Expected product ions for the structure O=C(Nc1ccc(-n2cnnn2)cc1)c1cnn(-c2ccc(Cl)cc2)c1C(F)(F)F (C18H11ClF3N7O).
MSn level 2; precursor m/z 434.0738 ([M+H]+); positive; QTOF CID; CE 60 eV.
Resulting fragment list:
90.0339:100[C6H4N+] 273.0041:85[C11H5ClF3N2O+] 117.0451:82 238.0353:73 252.9977:54[C11H4ClF2N2O+] 225.0033:37 210.0398:35 191.0420:34[C10H5F2N2+] 217.9991:32 132.0551:30 110.9994:29[C6H4Cl+]
